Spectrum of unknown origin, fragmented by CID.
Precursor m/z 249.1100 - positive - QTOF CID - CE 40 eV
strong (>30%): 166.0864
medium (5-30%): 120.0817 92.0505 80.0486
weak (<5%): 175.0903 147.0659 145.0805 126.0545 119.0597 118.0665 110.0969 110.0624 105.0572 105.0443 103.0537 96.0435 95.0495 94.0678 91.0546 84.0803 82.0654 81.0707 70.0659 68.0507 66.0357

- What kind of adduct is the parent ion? [M+H]+
- what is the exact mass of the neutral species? 248.1022
- Precursor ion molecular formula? C10H13N6O2+
- Which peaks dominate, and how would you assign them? 92.0505 C6H6N+; 84.0803 C5H10N+; 80.0486 C5H6N+
- Interpret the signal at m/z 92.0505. C6H6N+
- What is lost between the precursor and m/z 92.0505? C4H7N5O2
- Are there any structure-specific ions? 84.0803 = tetrahydropyridinium (piperidine type)
- Formula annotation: C10H12N6O2
- Degree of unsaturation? 8
- What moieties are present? carboxylic acid, aniline nitrogen, piperidine
- Top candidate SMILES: c1(N2CCCC(C(=O)O)C2)ccc2nnnn2n1
